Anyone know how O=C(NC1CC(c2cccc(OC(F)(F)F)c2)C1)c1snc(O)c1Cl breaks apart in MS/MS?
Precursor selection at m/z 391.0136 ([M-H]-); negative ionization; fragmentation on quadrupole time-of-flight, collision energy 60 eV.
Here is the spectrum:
73.9704 (7)
81.9755 (12)
84.9904 (48)
90.9415 (100)
95.9920 (15)
97.9714 (3)
111.9861 (6)
123.9877 (6)
132.9395 (6)
140.0055 (3)
202.9694 (15)
216.9941 (5)
